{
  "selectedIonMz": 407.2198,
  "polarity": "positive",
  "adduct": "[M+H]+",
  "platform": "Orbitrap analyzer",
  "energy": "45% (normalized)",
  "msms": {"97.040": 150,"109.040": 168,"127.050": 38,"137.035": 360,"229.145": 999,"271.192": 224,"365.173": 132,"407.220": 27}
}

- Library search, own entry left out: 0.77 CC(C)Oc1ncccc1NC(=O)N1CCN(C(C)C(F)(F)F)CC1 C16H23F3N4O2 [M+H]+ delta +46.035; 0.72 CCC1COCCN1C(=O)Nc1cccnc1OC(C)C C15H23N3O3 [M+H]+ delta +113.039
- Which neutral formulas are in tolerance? C17H29F3N6S (-0.3 ppm), C15H31F4N4O2P (+1.1 ppm), C22H26N6O2 (+2.0 ppm), C21H31ClN4O2 (-2.5 ppm), C22H34N2OS2 (+3.1 ppm); 48 CHNOPSFCl formulas within 5 ppm
- Candidate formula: C22H26N6O2
- State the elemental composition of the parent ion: C22H27N6O2+
- Assign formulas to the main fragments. 271.192 C16H23N4+, 229.145 C13H17N4+, 137.035 C6H5N2O2+, 109.040 C5H5N2O+, 97.040 C4H5N2O+
- Top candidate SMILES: CC(C)n1c(N2CC3CN(C(=O)Cn4ncccc4=O)CC3C2)nc2ccccc21
